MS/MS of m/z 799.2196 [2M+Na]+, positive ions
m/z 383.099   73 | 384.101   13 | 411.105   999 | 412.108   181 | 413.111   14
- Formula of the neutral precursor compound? C19H15F3N4O2
- Report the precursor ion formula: C38H30F6N8NaO4+
- Instrument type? Bruker timsTOF Pro 2
- Collision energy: 40 eV
- Collision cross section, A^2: 280.8
